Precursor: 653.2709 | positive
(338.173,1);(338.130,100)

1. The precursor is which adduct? [2M+Na]+
2. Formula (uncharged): C17H21N3OS
3. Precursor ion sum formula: C34H42N6NaO2S2+
4. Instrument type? Bruker timsTOF Pro 2
5. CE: 60 eV
6. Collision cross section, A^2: 238.7
